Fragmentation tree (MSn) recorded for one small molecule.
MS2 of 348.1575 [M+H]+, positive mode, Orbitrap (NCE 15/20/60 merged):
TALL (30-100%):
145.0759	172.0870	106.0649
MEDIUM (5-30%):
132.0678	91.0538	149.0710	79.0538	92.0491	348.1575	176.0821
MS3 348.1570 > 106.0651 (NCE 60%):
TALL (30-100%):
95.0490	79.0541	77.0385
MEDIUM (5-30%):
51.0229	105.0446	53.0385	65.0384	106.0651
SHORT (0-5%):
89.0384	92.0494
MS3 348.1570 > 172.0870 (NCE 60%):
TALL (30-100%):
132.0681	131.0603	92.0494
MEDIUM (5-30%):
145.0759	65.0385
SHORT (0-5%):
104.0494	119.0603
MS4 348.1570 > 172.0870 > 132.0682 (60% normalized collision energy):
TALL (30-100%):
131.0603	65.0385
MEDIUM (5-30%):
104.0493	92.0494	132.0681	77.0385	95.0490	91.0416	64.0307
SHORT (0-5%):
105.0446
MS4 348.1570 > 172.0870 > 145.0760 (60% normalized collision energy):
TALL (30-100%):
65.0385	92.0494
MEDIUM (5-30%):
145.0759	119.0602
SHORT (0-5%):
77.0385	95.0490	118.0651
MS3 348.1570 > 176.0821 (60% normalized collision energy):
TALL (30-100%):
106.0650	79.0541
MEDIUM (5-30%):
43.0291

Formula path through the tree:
C18H18N7O+ -(C11H10N6O)-> C7H8N+
C18H18N7O+ -(C8H8N4O)-> C10H10N3+ -(C2H2N)-> C8H8N2+
C18H18N7O+ -(C8H8N4O)-> C10H10N3+ -(CHN)-> C9H9N2+
1. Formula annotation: C18H17N7O
2. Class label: Phenylacetamides
3. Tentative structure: O=C(NCCc1nc2ccccc2[nH]1)C(c1ccccc1)n1cnnn1
